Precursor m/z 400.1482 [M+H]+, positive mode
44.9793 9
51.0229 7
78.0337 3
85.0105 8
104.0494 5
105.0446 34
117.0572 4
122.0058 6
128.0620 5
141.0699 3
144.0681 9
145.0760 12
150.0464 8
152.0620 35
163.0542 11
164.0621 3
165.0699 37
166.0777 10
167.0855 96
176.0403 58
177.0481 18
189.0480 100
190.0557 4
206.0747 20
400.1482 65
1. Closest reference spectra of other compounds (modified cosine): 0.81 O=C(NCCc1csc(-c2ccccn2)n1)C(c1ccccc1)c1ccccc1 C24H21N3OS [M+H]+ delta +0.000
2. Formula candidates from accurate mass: C13H26FN5O4S2 (-0.3 ppm), C9H22F4N7O4P (+0.6 ppm), C11H20F3N9O2S (-0.9 ppm), C24H21N3OS (+1.0 ppm), C14H22N7O5P (-2.7 ppm); 65 CHNOPSFCl formulas within 5 ppm
3. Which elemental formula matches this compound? C24H21N3OS
4. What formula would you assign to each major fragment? 206.0747 C10H12N3S+; 189.0480 C10H9N2S+; 176.0403 C9H8N2S+; 167.0855 C13H11+; 165.0699 C13H9+
5. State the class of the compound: Diphenylmethanes
6. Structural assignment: O=C(NCCc1csc(-c2ccncc2)n1)C(c1ccccc1)c1ccccc1
7. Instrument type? Orbitrap ID-X, MSn scans merged into one pseudo-MS2
8. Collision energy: merged NCE 20/40/45/60
